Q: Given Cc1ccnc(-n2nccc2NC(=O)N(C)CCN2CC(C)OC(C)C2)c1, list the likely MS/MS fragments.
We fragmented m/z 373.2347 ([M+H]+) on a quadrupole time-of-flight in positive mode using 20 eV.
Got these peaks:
ProductMz	Relative [%]
201.079	100
173.166	49
373.236	12
258.136	7
142.123	5
